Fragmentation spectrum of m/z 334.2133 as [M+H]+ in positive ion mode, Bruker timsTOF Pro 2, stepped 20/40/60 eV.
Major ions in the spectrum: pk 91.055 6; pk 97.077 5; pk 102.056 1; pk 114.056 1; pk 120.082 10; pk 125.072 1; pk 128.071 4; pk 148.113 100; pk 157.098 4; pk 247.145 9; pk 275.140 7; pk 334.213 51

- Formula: C18H27N3O3
- Best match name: methyl 4-{2-[ethyl(methyl)amino]-2-phenylacetyl}-1,4-diazepane-1-carboxylate
- Tentative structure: CCN(C)C(C(=O)N1CCCN(C(=O)OC)CC1)c1ccccc1
